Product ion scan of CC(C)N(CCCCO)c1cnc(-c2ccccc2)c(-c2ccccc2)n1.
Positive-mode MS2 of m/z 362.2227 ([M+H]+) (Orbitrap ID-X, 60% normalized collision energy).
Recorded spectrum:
over 30%: m/z 248.118 [C16H14N3+]; 55.054 [C4H7+]; 233.107 [C16H13N2+]; 221.107 [C15H13N2+]; 260.119 [C17H14N3+]; 219.056; 103.054
5 to 30%: m/z 194.096; 155.060 [C10H7N2+]; 232.099 [C16H12N2+]; 71.049 [C4H7O+]; 274.134 [C18H16N3+]; 206.096; 73.064 [C4H9O+]; 249.126; 204.081
